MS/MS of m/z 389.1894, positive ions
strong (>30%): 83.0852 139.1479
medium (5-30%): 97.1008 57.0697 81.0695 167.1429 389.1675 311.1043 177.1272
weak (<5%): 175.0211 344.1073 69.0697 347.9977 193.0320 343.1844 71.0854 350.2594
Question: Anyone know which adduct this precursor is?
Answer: [M+H]+
Question: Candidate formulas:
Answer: C21H28N2O3S (+0.2 ppm), C15H29N6O2PS (+2.8 ppm), C23H29ClO3 (+4.1 ppm), C22H29O4P (+4.6 ppm); 49 CHNOPSFCl formulas within 5 ppm
Question: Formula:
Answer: C21H28N2O3S
Question: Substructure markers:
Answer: 57.0697 = butyl cation
Question: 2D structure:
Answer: CCCCC1CCC(C(=O)NNS(=O)(=O)c2ccc3ccccc3c2)CC1
Question: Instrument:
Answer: Orbitrap ID-X
Question: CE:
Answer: 15% (normalized)
